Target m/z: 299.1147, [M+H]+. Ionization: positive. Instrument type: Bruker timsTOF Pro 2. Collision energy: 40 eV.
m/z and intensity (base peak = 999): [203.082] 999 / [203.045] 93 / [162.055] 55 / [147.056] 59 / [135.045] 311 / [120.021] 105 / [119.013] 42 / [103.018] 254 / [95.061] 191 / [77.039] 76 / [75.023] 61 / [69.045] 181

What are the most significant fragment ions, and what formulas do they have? 203.082 C11H11N2O2+, 203.045 C10H7N2O3+, 135.045 C8H7O2+, 103.018 C7H3O+, 95.061 C5H7N2+, 77.039 C6H5+, 75.023 C6H3+, 69.045 C3H5N2+. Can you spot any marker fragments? 77.039 = phenyl. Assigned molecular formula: C15H14N4O3. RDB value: 11. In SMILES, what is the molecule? COC(=O)c1ccc(-c2noc(C(C)n3ccnc3)n2)cc1.
